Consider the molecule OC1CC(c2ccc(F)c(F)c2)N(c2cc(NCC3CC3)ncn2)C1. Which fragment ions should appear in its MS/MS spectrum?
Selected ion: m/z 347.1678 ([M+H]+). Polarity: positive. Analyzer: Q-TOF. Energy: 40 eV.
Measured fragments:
207.124 = 100% | 293.121 = 88% | 153.078 = 86% | 347.168 = 75% | 165.077 = 36% | 178.121 = 21% | 163.089 = 21% | 275.111 = 19%
